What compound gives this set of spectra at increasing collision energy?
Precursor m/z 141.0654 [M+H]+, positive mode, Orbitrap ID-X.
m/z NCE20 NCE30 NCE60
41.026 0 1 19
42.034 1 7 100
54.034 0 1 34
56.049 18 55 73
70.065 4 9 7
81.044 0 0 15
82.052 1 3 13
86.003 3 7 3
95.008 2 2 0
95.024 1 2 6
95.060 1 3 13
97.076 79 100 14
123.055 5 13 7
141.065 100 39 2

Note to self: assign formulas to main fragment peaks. 123.055 C6H7N2O+; 97.076 C5H9N2+; 95.060 C5H7N2+; 82.052 C4H6N2+; 81.044 C4H5N2+. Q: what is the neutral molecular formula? C6H8N2O2. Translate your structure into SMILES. Cc1cnn(C)c1C(=O)O.
